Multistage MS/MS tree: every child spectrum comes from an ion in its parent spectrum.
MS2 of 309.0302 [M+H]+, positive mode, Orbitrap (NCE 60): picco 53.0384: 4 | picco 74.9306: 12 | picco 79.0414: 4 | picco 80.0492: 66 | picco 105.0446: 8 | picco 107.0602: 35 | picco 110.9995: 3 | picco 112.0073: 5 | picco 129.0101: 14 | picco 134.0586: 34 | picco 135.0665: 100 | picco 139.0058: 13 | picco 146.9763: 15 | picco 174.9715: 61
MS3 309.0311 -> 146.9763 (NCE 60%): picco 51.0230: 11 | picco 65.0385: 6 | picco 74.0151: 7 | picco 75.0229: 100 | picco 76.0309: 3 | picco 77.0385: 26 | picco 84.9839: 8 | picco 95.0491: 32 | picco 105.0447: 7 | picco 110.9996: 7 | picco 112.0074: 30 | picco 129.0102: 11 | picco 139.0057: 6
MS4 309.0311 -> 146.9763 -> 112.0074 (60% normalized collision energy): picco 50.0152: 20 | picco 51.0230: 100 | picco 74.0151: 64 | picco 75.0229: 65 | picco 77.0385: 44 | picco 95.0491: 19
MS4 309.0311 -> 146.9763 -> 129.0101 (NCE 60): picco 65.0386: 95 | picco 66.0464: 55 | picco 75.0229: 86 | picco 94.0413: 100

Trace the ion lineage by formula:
C13H11Cl2N4O+ -(C7H6N4O)-> C6H5Cl2+ -(Cl)-> C6H5Cl+
- what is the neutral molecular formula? C13H10Cl2N4O
- Identify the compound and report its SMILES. Oc1c(Cl)cc(Cl)cc1CNc1ccc2n[nH]nc2c1
